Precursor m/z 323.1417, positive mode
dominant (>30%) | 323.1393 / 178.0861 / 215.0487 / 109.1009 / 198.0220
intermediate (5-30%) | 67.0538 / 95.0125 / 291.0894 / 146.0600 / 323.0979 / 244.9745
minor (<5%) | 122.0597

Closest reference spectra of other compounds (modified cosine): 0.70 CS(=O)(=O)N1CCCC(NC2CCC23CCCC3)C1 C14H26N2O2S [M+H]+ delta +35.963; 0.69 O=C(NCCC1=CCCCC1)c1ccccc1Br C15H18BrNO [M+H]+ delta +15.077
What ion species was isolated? [M+H]+
Elemental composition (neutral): C16H22N2O3S
Any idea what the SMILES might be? C1C2CCC(C2)C1CNS(=O)(=O)c1ccc(NC(C)=O)cc1
MS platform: Orbitrap ID-X
Energy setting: NCE 20%
